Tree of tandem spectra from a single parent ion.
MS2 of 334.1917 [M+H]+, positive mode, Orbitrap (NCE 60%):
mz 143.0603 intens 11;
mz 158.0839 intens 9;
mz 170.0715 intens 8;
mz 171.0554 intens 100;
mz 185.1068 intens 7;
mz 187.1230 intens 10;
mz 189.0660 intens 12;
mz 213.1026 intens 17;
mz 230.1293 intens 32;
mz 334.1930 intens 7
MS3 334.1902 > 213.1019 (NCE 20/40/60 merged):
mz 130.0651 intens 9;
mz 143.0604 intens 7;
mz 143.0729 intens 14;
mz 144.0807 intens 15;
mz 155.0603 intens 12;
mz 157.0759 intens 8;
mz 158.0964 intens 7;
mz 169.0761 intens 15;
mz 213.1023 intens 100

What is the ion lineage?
C21H24N3O+ -(C8H11N)-> C13H13N2O+
Question: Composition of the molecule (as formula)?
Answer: C21H23N3O
Question: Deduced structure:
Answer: CCCn1cc(-c2ccncc2)cc1C(=O)NC(C)c1ccccc1
Question: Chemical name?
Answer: N-(1-PHENYLETHYL)-1-PROPYL-4-(PYRIDIN-4-YL)-1H-PYRROLE-2-CARBOXAMIDE
